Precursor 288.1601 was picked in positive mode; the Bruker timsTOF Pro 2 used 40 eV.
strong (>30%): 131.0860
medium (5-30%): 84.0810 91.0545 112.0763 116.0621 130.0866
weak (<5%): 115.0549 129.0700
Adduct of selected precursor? [M+H]+
Empirical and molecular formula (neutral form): C17H21NO3
Please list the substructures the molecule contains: carboxylic acid, amide, benzene ring, piperidine
Enter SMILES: O=C(O)C1CCCN(C(=O)Cc2ccc3c(c2)CCC3)C1
